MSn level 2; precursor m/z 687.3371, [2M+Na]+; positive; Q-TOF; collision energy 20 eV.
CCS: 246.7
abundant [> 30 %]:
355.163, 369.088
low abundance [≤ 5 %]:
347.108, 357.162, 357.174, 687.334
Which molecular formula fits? C18H24N2O4. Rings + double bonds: 8.
